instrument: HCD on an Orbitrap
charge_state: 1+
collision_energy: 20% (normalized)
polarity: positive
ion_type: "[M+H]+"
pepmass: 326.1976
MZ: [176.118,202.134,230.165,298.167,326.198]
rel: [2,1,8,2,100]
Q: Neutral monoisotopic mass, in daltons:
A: 325.1903
Q: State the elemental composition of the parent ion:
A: C18H24N5O+
Q: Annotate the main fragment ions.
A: 230.165 C14H20N3+
Q: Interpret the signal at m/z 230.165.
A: C14H20N3+
Q: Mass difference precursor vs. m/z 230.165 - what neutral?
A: C4H4N2O
Q: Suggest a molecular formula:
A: C18H23N5O
Q: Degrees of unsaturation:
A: 10
Q: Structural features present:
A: piperidine, pyrimidine
Q: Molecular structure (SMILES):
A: c1cnc(OCC2CCN(c3cc(C4CCC4)ncn3)CC2)cn1
